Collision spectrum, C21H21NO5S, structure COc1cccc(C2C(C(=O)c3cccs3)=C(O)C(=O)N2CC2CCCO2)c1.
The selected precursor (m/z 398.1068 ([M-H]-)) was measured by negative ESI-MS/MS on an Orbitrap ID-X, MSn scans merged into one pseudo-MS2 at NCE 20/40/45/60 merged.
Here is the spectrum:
BIG PEAKS (> 30 %) | 167.050 / 398.106 [C21H20NO5S-] / 200.030 / 227.017 [C13H7O2S-] / 243.048 [C14H11O2S-] / 228.025 [C13H8O2S-] / 215.053 [C13H11OS-]
MID-SIZE PEAKS (5–30 %) | 82.996 [C4H3S-] / 199.022 / 271.043 [C15H11O3S-] / 198.014
SMALL PEAKS (≤ 5 %) | 195.045 / 117.035 [C8H5O-] / 256.020 [C14H8O3S-] / 185.043 / 227.054 [C14H11OS-] / 56.980 / 170.020
